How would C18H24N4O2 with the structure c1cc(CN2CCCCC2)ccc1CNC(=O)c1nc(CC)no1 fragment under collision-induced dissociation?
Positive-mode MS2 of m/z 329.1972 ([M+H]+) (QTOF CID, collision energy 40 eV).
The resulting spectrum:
Medium: 84.082 [C5H10N+]	119.050 [C8H7O+]	128.051 [C9H6N+]	231.150 [C14H19N2O+]
Strong: 91.055 [C7H7+]	99.056 [C4H7N2O+]	118.066 [C8H8N+]	146.061 [C9H8NO+]
